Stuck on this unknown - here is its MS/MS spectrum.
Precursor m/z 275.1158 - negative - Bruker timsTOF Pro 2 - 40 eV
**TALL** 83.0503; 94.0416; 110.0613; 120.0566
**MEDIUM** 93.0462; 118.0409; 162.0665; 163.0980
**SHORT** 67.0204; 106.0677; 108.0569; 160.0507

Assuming [M-H]-, subtracting the adduct gives 275.1158 + 1.0073 = 276.1231 Da for the neutral.
Formula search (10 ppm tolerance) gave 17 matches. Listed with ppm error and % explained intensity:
C11H21N2O4P -3.0 ppm, 100%
C13H16N4O3 +3.0 ppm, 100%
C12H21ClN2O3 -3.6 ppm, 95%
C11H18F2N4S +3.8 ppm, 96%
C11H13FN8 -6.0 ppm, 99%
The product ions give C13H16N4O3 and C11H21N2O4P the same support; formula: C13H16N4O3 (+3.0 ppm, RDBE 8).
Main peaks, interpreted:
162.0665 C8H8N3O-, loss of C5H7NO2
120.0566 C6H6N3-, loss of C7H9NO3
118.0409 C6H4N3-, loss of C7H11NO3
110.0613 C6H8NO-, loss of C7H7N3O2
94.0416 C4H4N3-, loss of C9H11NO3
93.0462 C5H5N2-, loss of C8H10N2O3
83.0503 C5H7O-, loss of C8H8N4O2
These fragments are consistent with 2-[4-(pyridazin-3-yl)piperazine-1-carbonyl]cyclopropane-1-carboxylic acid, C13H16N4O3 (n1cccc(N2CCN(C(=O)C3CC3C(=O)O)CC2)n1).
